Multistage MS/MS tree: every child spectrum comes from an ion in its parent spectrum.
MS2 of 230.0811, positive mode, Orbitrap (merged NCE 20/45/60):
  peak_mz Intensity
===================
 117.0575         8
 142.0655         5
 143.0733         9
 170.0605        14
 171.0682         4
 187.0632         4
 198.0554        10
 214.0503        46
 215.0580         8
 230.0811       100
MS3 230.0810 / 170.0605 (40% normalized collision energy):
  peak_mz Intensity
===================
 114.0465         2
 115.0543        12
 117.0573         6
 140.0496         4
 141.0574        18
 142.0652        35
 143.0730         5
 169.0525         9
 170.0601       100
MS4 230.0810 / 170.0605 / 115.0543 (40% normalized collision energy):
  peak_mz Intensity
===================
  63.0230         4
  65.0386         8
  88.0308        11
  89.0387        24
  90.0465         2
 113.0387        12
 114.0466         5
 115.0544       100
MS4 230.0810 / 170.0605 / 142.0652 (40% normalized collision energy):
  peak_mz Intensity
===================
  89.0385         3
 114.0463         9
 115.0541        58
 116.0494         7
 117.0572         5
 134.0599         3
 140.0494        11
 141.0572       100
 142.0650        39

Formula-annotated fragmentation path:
C13H12NO3+, minus C2H4O2 gives C11H8NO+, minus C2HNO gives C9H7+
C13H12NO3+, minus C2H4O2 gives C11H8NO+, minus CO gives C10H8N+
In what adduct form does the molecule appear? [M+H]+. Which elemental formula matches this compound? C13H11NO3. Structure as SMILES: COc1ccc(C(=O)O)cc1-c1ccccn1. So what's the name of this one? 4-methoxy-3-(pyridin-2-yl)benzoic acid.
